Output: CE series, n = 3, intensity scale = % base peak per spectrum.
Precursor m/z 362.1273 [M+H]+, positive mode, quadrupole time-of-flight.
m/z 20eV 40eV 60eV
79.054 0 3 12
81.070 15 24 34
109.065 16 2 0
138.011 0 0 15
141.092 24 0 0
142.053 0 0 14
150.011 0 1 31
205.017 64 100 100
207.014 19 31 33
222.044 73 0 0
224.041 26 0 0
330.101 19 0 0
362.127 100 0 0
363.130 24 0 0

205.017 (C10H6ClN2O+) becomes the base peak at high energy, while 362.127 (C18H21ClN3O3+) holds that role at low energy.
Question: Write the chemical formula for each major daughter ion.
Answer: 330.101 C17H17ClN3O2+, 222.044 C10H9ClN3O+, 205.017 C10H6ClN2O+, 142.053 C9H6N2+, 141.092 C8H13O2+, 109.065 C7H9O+, 81.070 C6H9+, 79.054 C6H7+
Question: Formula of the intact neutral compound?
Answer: C18H20ClN3O3
Question: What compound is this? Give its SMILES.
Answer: COC(=O)C1CCC(NC(=O)c2cn(-c3cccc(Cl)c3)cn2)CC1
